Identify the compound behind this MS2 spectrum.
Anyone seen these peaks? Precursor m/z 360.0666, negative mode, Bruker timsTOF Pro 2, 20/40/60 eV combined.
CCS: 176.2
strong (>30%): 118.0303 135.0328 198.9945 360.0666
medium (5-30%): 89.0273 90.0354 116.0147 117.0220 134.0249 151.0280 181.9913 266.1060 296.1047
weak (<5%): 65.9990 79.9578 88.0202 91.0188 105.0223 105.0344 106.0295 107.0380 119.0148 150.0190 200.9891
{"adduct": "[M-H]-", "neutral_mass": "361.0732", "precursor_ion": "C16H14N3O5S-", "fragments": "198.9945 C7H5NO4S-, 135.0328 C7H5NO2-, 134.0249 C7H4NO2-, 118.0303 C7H4NO-, 90.0354 C6H4N-", "formula": "C16H15N3O5S", "rdbe": "11", "groups": "amide; aniline nitrogen; nitro; sulfonamide; benzene ring", "smiles": "Cc1ccc(S(=O)(=O)N2c3ccccc3CC2C(N)=O)cc1[N+](=O)[O-]"}
